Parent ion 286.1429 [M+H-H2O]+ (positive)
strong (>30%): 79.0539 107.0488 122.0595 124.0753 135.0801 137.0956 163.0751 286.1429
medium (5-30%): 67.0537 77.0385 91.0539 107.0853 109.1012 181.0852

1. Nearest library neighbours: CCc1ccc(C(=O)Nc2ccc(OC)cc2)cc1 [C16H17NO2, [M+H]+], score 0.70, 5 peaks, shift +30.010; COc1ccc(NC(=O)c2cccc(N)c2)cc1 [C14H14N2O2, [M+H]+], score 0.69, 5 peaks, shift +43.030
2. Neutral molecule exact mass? 303.1471
3. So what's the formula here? C17H21NO4
4. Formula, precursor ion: C17H20NO3+
5. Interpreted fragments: 163.0751 C10H11O2+; 137.0956 C9H13O+; 135.0801 C9H11O+; 124.0753 C7H10NO+; 122.0595 C7H8NO+; 107.0853 C8H11+; 107.0488 C7H7O+; 79.0539 C6H7+
6. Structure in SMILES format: COc1ccc(NC(=O)C2CC(=O)OC23CCCCC3)cc1
7. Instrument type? Orbitrap ID-X, MSn scans merged into one pseudo-MS2
8. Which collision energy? merged NCE 20/30/40/60
